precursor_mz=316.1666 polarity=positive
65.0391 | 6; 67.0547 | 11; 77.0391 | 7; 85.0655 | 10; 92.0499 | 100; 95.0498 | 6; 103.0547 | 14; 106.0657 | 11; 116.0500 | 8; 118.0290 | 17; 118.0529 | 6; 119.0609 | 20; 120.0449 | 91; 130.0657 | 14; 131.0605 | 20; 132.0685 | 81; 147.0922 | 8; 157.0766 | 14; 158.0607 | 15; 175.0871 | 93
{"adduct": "[M+H]+", "neutral_mass": "315.1583", "candidate_formulas": "C10H21N9OS (+1.1 ppm), C9H23ClFN7O2 (+2.4 ppm), C17H21N3O3 (+3.3 ppm), C10H18FN9O2 (+8.2 ppm); 33 CHNOPSFCl formulas within 10 ppm", "formula": "C17H21N3O3", "fragments": "175.0871 C10H11N2O+; 158.0607 C10H8NO+; 157.0766 C10H9N2+; 132.0685 C8H8N2+; 131.0605 C8H7N2+; 120.0449 C7H6NO+; 118.0290 C7H4NO+; 92.0499 C6H6N+", "groups": "amide, primary amine, benzene ring", "smiles": "Cc1cnc(-c2cccc(NC(=O)C3(CN)CCCOC3)c2)o1", "instrument": "Bruker timsTOF Pro 2", "collision_energy": "60 eV"}
